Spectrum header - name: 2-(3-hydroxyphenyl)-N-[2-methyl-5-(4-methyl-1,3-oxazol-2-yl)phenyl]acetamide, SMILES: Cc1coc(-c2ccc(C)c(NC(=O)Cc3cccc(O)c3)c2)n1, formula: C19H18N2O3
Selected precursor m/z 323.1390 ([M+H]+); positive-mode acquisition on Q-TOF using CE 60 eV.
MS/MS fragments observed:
<pre>
77.039  57.0% = C6H5+
79.054  18.8% = C6H7+
106.065  13.1% = C7H8N+
107.049  100.0% = C7H7O+
118.061  12.9%
120.081  32.8% = C8H10N+
133.077  22.3%
145.077  17.4% = C9H9N2+
146.084  13.1% = C9H10N2+
159.092  14.1% = C10H11N2+
174.079  12.1% = C10H10N2O+
189.103  13.2% = C11H13N2O+
</pre>
Collision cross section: 181.7
